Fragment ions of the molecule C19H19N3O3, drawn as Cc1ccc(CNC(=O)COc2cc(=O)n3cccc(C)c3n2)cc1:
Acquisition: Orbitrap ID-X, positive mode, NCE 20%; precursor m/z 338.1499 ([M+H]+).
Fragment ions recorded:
105.070,1.00;177.066,0.11;184.075,0.02;189.066,0.12;217.061,0.58;234.087,0.04;246.087,0.22;321.123,0.04;338.149,0.49
